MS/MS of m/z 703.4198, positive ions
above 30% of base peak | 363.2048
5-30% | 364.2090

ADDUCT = [2M+Na]+
FORMULA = C21H28N2O2
FRAGMENTS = 363.2048 C21H28N2NaO2+
INSTRUMENT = Bruker timsTOF Pro 2
COLLISION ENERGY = 60 eV
CCS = 266.7
